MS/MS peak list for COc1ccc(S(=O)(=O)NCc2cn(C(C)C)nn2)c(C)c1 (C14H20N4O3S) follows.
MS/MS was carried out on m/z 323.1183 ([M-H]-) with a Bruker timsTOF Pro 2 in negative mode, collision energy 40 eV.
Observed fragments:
mz,intensity,formula
121.053,57,C5H5N4-
121.066,53,C8H9O-
145.054,29,
174.092,78,
185.015,71,C5H5N4O2S-
185.028,53,C8H9O3S-
200.039,100,C8H10NO3S-
251.049,75,
